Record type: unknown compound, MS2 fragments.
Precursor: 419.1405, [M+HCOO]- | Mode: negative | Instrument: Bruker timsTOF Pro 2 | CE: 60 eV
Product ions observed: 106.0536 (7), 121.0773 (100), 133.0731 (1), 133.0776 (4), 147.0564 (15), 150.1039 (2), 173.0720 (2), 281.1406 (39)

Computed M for [M+HCOO]-: 419.1405 - 44.9982 = 374.1423
For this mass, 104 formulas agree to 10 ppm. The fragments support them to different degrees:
C18H20ClFN6 +0.3 ppm, 100%
C26H18N2O +1.0 ppm, 100%
C18H22N4O3S +2.8 ppm, 100%
Fragment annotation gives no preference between C18H22N4O3S and C26H18N2O; C18H22N4O3S is the formula (+2.8 ppm, RDBE 10).
Explaining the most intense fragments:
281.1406 C16H17N4O-, loss of C3H6O4S
147.0564 C8H7N2O-, loss of C11H16N2O4S
133.0776 C8H9N2-, loss of C11H14N2O5S
121.0773 C7H9N2-, loss of C12H14N2O5S
106.0536 C6H6N2-, loss of C13H17N2O5S
Portions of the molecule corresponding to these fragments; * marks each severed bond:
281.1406 *CN(*)c1ccc(C(=O)N2CCC(c3ncc[nH]3)CC2)cc1
133.0776 *CCC(CC*)c1ncc[nH]1
Confirmed: C1CCN(c2ccc(C(=O)N3CCC(c4ncc[nH]4)CC3)cc2)S1(=O)=O (C18H22N4O3S).
